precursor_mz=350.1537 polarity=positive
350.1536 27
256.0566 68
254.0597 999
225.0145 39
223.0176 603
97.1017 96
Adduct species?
[M+H]+
Formulas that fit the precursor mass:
C13H26ClF2NO5 (-1.0 ppm), C11H22F3N3O6 (+1.0 ppm), C17H23N3O3S (+1.2 ppm), C14H22ClF2N5O (-4.8 ppm), C17H23F4NS (-6.6 ppm); 61 CHNOPSFCl formulas within 10 ppm
Neutral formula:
C17H23N3O3S
Functional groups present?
amide, sulfone, pyridine, imidazole
Best-matching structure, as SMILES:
CC1CCCCC1N(C)C(=O)c1nc(S(C)(=O)=O)n2ccccc12
MS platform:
Bruker timsTOF Pro 2
Energy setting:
20 eV
CCS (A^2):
181.7
